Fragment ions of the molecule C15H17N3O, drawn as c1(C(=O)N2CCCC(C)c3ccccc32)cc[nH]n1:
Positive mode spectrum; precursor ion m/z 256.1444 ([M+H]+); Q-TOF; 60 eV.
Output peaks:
130.065 → 25 / 120.081 → 110 / 118.065 → 41 / 106.065 → 60 / 103.054 → 32 / 95.024 → 999 / 77.038 → 38 / 67.018 → 25
